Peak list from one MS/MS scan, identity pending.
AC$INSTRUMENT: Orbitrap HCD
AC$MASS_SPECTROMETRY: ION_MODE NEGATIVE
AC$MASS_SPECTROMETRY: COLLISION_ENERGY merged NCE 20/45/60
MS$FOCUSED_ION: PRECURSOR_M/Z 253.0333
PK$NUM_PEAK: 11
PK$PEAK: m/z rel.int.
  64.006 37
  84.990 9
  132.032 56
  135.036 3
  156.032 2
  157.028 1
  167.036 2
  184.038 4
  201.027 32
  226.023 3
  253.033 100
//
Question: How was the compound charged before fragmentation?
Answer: [M-H]-
Question: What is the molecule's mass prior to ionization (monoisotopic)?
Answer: 254.0415
Question: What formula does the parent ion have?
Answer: C10H4F3N4O-
Question: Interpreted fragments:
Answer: 201.027 C8H4F3N2O-; 184.038 C9H4N4O-; 84.990 CF3O-
Question: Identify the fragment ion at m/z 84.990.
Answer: CF3O-
Question: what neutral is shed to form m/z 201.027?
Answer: C2N2
Question: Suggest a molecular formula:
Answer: C10H5F3N4O
Question: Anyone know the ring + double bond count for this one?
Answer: 9
Question: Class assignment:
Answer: Benzene and substituted derivatives / Phenylhydrazines
Question: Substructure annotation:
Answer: aniline nitrogen, nitrile, benzene ring, trifluoromethyl
Question: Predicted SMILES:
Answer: N#CC(C#N)=NNc1ccc(OC(F)(F)F)cc1
Question: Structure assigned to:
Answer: FCCP
